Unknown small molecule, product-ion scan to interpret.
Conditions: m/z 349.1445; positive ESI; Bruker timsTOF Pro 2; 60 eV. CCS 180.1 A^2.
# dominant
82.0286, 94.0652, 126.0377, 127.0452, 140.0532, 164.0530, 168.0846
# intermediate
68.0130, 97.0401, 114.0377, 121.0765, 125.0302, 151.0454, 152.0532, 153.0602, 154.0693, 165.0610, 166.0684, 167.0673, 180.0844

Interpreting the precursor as [M+H]+ gives M = 349.1445 - 1.0073, i.e. 348.1372 Da.
Accurate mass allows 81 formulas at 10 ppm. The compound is C15H20N6O2S (+1.1 ppm, 9 rings plus double bonds).
With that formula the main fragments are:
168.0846 C9H14NS+, loss of C6H7N5O2
166.0684 C9H12NS+, loss of C6H9N5O2
164.0530 C9H10NS+, loss of C6H11N5O2
140.0532 C7H10NS+, loss of C8H11N5O2
127.0452 C6H9NS+, loss of C9H12N5O2
126.0377 C6H8NS+, loss of C9H13N5O2
94.0652 C6H8N+, loss of C9H13N5O2S
82.0286 C4H4NO+, loss of C11H17N5OS
68.0130 C3H2NO+, loss of C12H19N5OS
Candidate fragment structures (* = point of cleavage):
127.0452 *C(*)c1nc(CC)cs1
126.0377 *C(*)c1nc(CC)cs1
Candidate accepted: CCc1csc(C2CCCN(C(=O)c3cn(CC(N)=O)nn3)C2)n1, C15H20N6O2S.
